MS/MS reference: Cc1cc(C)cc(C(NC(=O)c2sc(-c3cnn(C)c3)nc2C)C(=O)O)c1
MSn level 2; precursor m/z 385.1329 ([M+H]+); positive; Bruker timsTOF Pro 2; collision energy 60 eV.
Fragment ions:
[91.0548,4] [C7H7+]
[107.0861,5] [C8H11+]
[108.0562,30]
[112.0222,15]
[124.0224,4]
[125.0175,100] [C5H5N2S+]
[134.0971,6] [C9H12N+]
[138.0255,5]
[139.0330,13]
[153.0487,4]
[165.0362,6]
[178.0444,5] [C8H8N3S+]
[180.0598,12] [C8H10N3S+]
[206.0394,5] [C9H8N3OS+]
[223.0658,7] [C9H11N4OS+]
CCS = 203.8
